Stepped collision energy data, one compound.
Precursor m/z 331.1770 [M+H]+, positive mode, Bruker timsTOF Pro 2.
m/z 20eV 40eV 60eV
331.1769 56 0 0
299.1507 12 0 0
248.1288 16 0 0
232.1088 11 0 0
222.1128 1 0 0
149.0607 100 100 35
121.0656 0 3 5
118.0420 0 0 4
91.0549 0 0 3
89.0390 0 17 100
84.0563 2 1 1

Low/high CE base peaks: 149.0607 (C9H9O2+) / 89.0390 (C7H5+).
{"fragments": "299.1507 C16H19N4O2+; 248.1288 C14H18NO3+; 149.0607 C9H9O2+; 89.0390 C7H5+", "formula": "C17H22N4O3", "smiles": "COCc1ccc(C(=O)N2CC(OC)CC2c2nncn2C)cc1", "name": "3-[(2S,4R)-4-methoxy-1-[4-(methoxymethyl)benzoyl]pyrrolidin-2-yl]-4-methyl-4H-1,2,4-triazole"}
